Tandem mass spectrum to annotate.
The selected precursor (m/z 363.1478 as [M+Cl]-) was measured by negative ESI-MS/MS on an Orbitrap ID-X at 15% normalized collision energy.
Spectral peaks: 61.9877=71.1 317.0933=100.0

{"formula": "C19H24N2O3", "smiles": "CC(C)CC(C(=O)Nc1ccc2c(c1)OCCCO2)n1cccc1"}
